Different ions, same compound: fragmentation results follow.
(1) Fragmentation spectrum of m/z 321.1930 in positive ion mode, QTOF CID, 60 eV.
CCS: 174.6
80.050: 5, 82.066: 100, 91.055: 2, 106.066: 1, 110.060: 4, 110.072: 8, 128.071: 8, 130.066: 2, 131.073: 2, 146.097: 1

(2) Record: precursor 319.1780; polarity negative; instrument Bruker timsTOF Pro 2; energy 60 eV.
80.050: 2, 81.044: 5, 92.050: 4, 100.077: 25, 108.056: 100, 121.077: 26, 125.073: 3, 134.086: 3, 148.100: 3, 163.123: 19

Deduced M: 320.1857 from 321.1930 as [M+H]+, 320.1853 from 319.1780 as [M-H]-.
Give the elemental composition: C16H24N4O3. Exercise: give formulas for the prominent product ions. from the [M-H]- precursor, 134.086 C8H10N2-; 121.077 C7H9N2-; 108.056 C5H6N3-; 100.077 C5H10NO-; 92.050 C6H6N-. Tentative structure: CC(C)CC(=O)NC1CC(C(=O)O)CC1n1cc(C2CC2)nn1.
